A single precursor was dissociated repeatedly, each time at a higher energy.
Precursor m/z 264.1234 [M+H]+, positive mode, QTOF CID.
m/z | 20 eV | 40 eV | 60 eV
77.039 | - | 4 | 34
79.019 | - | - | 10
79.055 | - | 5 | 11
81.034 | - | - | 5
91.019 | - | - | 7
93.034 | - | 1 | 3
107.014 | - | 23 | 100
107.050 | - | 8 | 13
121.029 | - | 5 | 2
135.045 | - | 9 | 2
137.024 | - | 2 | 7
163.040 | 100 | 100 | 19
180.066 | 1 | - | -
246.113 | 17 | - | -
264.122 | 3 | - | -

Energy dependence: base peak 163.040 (C9H7O3+) at low CE -> 107.014 (C6H3O2+) at high CE.
1. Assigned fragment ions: 246.113 C14H16NO3+; 163.040 C9H7O3+; 107.050 C7H7O+; 107.014 C6H3O2+; 79.055 C6H7+; 79.019 C5H3O+; 77.039 C6H5+
2. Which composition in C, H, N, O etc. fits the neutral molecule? C14H17NO4
3. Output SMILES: CC1(O)CC(NC(=O)c2cccc3c2OCCO3)C1
